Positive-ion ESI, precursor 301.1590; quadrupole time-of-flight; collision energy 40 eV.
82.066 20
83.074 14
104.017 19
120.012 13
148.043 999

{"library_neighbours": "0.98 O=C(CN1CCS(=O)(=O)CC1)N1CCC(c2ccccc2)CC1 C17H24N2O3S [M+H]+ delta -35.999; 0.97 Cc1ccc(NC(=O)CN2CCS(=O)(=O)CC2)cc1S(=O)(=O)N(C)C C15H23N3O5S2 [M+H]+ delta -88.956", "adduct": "[M+H]+", "neutral_mass": "300.1508", "formula": "C14H24N2O3S", "fragments": "148.043 C5H10NO2S+", "smiles": "O=C(CN1CCS(=O)(=O)CC1)N1CCC2(CCC2)CC1"}
